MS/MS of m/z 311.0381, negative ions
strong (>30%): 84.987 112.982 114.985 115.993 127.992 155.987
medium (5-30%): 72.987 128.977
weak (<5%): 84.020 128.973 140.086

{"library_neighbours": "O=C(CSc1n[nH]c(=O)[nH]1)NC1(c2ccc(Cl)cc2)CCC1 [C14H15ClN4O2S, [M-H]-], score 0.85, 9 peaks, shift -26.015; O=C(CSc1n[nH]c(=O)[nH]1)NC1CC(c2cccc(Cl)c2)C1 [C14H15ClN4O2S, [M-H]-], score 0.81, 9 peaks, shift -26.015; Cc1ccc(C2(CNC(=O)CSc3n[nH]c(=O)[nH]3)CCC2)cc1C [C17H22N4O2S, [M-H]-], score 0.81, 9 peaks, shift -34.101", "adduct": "[M-H]-", "candidate_formulas": "C12H19Cl2O3P (+1.6 ppm), C9H14ClFN4O3S (-1.7 ppm), C12H13ClN4O2S (+1.9 ppm), C8H13ClN4O7 (-6.1 ppm), C17H9FO5 (+6.3 ppm); 83 CHNOPSFCl formulas within 10 ppm", "formula": "C12H13ClN4O2S", "smiles": "CN(Cc1ccc(Cl)cc1)C(=O)CSc1n[nH]c(=O)[nH]1", "instrument": "Bruker timsTOF Pro 2", "collision_energy": "40 eV", "ccs": "170.6"}
